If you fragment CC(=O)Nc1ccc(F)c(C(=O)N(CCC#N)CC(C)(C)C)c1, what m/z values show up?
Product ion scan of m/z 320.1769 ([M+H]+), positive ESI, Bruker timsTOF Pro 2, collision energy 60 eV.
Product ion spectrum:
83.0289:45 90.0338:9[C6H4N+] 92.0493:7[C6H6N+] 95.0290:6[C6H4F+] 97.0103:5 97.0447:3[C6H6F+] 98.0177:2 104.0495:3[C7H6N+] 110.0401:100[C6H5FN+] 111.0241:24 112.0557:30[C6H7FN+] 117.0452:4 124.0556:6[C7H7FN+] 137.0507:13 138.0354:35[C7H5FNO+] 139.0196:9 152.0509:19[C8H7FNO+] 180.0461:55[C9H7FNO2+]
CCS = 174.4
